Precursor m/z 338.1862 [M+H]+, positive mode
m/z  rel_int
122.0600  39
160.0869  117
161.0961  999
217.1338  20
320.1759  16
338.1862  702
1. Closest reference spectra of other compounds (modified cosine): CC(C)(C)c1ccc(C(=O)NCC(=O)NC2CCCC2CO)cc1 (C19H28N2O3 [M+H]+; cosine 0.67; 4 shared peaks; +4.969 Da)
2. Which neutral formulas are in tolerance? C20H23N3O2 (-0.3 ppm), C10H21F2N9O2 (+0.9 ppm), C12H27N5O4S (+1.6 ppm); 14 CHNOPSFCl formulas within 5 ppm
3. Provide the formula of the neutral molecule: C20H23N3O2
4. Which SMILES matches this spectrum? CC1=NN(C(=O)c2ccc(C(C)(C)C)cc2)C(O)(c2cccnc2)C1
5. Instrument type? Orbitrap ID-X
6. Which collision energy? NCE 20%
